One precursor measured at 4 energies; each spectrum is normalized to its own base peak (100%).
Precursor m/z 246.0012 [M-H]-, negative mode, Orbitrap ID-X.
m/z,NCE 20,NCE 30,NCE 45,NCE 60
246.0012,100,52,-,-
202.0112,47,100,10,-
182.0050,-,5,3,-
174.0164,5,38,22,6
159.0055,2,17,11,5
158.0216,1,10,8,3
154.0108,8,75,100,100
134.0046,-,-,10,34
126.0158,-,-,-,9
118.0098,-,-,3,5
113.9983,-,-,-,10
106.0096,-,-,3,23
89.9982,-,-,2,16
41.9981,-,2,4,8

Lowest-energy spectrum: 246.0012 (C9H3F3NO4-) on top. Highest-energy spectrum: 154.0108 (C7H2F2NO-) on top.
fragments: 202.0112 C8H3F3NO2-; 174.0164 C7H3F3NO-; 158.0216 C7H3F3N-; 154.0108 C7H2F2NO-
formula: C9H4F3NO4
smiles: c1(C(F)(F)F)cc(=O)[nH]c2oc(C(=O)O)cc12
name: 6-oxo-4-(trifluoromethyl)-6H,7H-furo[2,3-b]pyridine-2-carboxylic acid
